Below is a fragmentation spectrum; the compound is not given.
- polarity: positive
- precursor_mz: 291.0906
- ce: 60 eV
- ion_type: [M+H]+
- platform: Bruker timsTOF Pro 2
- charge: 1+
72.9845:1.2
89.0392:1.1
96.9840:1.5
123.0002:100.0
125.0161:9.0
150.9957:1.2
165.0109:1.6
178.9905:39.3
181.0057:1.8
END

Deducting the [M+H]+ adduct from the precursor gives 291.0906 - 1.0073 = 290.0833 Da.
Elemental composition C15H15ClN2O2 (+3.9 ppm, RDBE 9), picked from 47 formulas within 10 ppm.
Key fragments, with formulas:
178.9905 C9H4ClO2+, loss of C6H12N2
125.0161 C7H6Cl+, loss of C8H10N2O2; chlorobenzyl
123.0002 C7H4Cl+, loss of C8H12N2O2
Explained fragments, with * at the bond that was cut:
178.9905 *C(=O)c1cc2cc(Cl)ccc2o1
The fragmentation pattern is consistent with O=C(c1cc2cc(Cl)ccc2o1)N1CC2CNCC2C1, formula C15H15ClN2O2.
Stereochemical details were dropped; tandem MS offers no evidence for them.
